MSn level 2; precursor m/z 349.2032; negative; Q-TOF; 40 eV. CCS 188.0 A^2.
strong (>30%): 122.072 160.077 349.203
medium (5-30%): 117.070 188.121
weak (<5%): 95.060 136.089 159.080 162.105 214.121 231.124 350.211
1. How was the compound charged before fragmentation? [M-H]-
2. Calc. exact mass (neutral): 350.2107
3. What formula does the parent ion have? C21H25N4O-
4. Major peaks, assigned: 231.124 C12H15N4O-, 160.077 C10H10NO-, 122.072 C6H8N3-, 117.070 C9H9-
5. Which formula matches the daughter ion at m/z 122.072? C6H8N3-
6. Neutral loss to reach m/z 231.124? C9H10
7. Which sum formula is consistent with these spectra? C21H26N4O
8. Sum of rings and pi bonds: 11
9. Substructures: amide; aniline nitrogen; benzene ring; piperidine; pyrimidine
10. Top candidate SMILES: C1C(NC(=O)c2cccc3c2CCC3)CCCN1c1cc(CC)ncn1
